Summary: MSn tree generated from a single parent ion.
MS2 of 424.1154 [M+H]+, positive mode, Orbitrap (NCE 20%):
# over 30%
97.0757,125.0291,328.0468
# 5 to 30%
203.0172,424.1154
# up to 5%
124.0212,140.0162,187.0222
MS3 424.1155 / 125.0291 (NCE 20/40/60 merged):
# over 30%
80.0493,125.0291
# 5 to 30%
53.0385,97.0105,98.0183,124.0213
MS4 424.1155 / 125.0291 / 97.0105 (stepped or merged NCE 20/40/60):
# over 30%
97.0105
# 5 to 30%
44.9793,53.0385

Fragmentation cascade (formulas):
C19H23FN3O3S2+, minus C13H16FN2O3S gives C6H7NS+, minus CH2N gives C5H5S+
1. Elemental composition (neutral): C19H22FN3O3S2
2. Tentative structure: O=S(=O)(NCC(c1ccsc1)n1nc(C)cc1C)c1ccc(OCC)c(F)c1
